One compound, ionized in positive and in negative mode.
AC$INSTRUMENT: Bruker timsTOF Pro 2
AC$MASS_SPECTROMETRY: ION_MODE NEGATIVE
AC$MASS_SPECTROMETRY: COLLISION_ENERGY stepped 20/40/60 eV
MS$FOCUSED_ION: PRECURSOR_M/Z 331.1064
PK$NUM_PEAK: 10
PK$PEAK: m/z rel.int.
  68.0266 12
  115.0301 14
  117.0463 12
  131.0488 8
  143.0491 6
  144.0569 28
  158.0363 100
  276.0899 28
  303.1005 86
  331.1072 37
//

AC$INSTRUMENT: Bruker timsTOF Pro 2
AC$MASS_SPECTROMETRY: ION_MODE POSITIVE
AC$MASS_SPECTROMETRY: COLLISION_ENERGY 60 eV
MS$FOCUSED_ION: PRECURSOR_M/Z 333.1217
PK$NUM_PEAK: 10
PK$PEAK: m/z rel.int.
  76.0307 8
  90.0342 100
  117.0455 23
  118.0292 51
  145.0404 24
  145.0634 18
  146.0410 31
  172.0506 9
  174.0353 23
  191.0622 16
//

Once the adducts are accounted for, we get 332.1137 from 331.1064 as [M-H]-, 332.1144 from 333.1217 as [M+H]+.
1. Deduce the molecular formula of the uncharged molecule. C16H12N8O
2. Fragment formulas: from the [M-H]- precursor, 144.0569 C8H6N3-, 68.0266 C2H2N3-
3. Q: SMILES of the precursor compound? O=C(Nc1cccc(-n2cnnn2)c1)c1ccc(-n2cncn2)cc1
